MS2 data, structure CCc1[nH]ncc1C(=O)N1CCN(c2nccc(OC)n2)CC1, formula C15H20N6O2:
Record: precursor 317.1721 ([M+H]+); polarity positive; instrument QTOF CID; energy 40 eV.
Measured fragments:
123.0561 [100] "C6H7N2O+",
152.0827 [30] "C7H10N3O+",
195.1245 [11] "C9H15N4O+",
95.0611 [7] "C5H7N2+",
108.0326 [2]
Collision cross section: 174.6
